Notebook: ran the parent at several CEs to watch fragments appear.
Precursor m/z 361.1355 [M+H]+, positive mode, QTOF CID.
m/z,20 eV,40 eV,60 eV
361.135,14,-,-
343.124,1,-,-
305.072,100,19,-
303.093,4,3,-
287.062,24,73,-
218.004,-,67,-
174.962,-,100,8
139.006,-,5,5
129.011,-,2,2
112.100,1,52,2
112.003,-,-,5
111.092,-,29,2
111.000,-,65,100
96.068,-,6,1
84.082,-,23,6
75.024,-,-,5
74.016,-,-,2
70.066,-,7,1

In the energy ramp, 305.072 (C12H18ClN2O3S+) starts as the base peak and 111.000 (C6H4Cl+) ends as it.
FRAGMENTS	305.072 C12H18ClN2O3S+, 287.062 C12H16ClN2O2S+, 218.004 C8H9ClNO2S+, 174.962 C6H4ClO2S+, 112.100 C6H12N2+, 111.092 C6H11N2+, 111.000 C6H4Cl+, 84.082 C5H10N+
FORMULA	C16H25ClN2O3S
SMILES	CC1(C)CC(NCCNS(=O)(=O)c2cccc(Cl)c2)C(C)(C)O1
